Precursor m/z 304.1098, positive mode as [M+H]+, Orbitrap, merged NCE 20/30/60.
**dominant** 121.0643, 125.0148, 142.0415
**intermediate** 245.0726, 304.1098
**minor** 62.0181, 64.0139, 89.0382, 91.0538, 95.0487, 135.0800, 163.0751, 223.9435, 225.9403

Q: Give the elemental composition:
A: C17H18ClNO2
Q: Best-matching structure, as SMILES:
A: COc1ccc(CCC(=O)NCc2ccccc2Cl)cc1
Q: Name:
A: N-(2-chlorobenzyl)-3-(4-methoxyphenyl)propanamide
